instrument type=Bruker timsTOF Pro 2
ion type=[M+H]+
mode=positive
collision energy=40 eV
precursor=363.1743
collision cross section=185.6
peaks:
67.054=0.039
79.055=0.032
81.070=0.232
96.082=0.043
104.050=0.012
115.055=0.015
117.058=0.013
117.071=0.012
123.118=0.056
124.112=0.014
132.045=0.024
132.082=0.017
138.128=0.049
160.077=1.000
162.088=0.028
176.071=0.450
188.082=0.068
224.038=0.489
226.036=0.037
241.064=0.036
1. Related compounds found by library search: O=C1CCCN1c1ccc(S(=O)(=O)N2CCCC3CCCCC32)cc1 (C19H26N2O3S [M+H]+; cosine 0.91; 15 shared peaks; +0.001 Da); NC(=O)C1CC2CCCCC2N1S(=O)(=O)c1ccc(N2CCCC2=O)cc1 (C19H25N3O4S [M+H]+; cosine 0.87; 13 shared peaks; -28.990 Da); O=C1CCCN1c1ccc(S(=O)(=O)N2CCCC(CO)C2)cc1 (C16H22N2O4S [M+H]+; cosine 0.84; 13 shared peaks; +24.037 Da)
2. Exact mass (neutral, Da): 362.1664
3. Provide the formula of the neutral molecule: C19H26N2O3S
4. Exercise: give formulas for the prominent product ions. 224.038 C10H10NO3S+; 160.077 C10H10NO+; 81.070 C6H9+
5. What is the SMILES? C1C2CCCCC2N(S(=O)(=O)c2ccc(N3CCCC3=O)cc2)C1C
